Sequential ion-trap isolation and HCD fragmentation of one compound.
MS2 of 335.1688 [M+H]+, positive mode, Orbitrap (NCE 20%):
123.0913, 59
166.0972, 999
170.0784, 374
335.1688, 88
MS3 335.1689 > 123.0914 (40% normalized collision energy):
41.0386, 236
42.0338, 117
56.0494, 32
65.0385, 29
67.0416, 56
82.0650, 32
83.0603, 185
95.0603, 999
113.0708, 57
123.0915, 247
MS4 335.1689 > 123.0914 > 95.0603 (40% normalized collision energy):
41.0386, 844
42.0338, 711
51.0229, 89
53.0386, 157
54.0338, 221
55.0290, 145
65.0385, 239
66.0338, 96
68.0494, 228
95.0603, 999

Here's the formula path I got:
C14H22F3N4O2+ -(C7H11F3N2O2)-> C7H11N2+ -(C2H4)-> C5H7N2+
1. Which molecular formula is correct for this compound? C14H21F3N4O2
2. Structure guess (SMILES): Cc1cc(CC(C)NC(=O)N2CCC(O)(C(F)(F)F)CC2)n[nH]1
